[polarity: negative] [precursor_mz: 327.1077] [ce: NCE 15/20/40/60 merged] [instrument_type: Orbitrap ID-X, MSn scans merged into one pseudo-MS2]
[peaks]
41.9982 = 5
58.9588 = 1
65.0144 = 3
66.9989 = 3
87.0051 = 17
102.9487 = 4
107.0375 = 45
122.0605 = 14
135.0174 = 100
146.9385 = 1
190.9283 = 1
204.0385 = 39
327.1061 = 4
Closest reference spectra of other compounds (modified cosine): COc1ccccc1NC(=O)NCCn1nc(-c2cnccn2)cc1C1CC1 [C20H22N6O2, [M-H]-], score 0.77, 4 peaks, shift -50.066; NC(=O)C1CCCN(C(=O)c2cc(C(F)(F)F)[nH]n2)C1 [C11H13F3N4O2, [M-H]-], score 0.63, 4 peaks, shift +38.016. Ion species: [M-H]-. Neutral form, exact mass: 328.1147. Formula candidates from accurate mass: C9H21FN6O2S2 (-0.5 ppm), C15H19F2N2O2P (-0.7 ppm), C14H15F3N4O2 (+0.8 ppm); 31 CHNOPSFCl formulas within 5 ppm. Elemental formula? C14H15F3N4O2. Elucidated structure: COc1cccc(NC(=O)NCCn2ccc(C(F)(F)F)n2)c1.
